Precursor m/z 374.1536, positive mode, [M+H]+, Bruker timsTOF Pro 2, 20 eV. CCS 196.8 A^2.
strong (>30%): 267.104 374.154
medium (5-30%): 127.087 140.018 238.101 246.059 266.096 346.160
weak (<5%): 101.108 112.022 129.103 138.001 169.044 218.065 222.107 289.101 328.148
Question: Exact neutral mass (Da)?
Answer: 373.1460
Question: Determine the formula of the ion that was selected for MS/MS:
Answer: C19H24N3O3S+
Question: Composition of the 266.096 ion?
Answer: C12H16N3O2S+
Question: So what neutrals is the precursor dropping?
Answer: CO (carbon monoxide) to 346.160
Question: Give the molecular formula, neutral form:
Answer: C19H23N3O3S
Question: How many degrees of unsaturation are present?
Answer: 10
Question: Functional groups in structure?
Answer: amide; lactam; benzene ring; piperazine; thiazole
Question: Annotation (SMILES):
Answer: CCC1C(=O)NCCN1C(=O)Cc1csc(COc2ccc(C)cc2)n1
